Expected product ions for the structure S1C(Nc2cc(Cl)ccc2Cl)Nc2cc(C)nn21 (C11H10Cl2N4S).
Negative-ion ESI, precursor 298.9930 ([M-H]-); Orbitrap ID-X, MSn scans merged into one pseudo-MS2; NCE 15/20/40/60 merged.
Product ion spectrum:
298.993 (37), 265.005 (999), 229.028 (26), 184.968 (46), 148.991 (26), 138.013 (544), 121.052 (548), 120.044 (368), 106.041 (384), 78.035 (71), 66.010 (23), 57.976 (412)
